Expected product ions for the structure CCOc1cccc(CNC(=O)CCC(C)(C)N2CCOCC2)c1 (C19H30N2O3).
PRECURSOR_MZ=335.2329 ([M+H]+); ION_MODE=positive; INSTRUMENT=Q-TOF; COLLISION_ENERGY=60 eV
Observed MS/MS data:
Peak: 77.039 / 33
Peak: 79.055 / 29
Peak: 88.076 / 9
Peak: 91.055 / 42
Peak: 105.070 / 5
Peak: 107.049 / 100
Peak: 135.081 / 57
CCS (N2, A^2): 182.8
